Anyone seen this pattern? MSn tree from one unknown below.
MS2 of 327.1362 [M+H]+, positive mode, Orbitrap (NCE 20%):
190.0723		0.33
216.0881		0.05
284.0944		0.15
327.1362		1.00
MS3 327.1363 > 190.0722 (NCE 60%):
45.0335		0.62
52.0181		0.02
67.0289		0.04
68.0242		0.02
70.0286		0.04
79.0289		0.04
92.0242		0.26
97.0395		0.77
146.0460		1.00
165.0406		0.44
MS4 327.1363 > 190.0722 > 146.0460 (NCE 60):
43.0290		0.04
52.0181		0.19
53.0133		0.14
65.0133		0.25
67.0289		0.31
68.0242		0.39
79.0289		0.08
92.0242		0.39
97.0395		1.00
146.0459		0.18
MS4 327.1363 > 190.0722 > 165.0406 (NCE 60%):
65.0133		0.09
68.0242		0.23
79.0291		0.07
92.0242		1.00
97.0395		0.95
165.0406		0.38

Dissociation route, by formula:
C16H16FN6O+ -(C8H8FN)-> C8H8N5O+ -(C2H4O)-> C6H4N5+
1. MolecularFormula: C16H15FN6O
2. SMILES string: c1(F)ccc(N2CCN(C(=O)c3nc4ncccn4n3)CC2)cc1
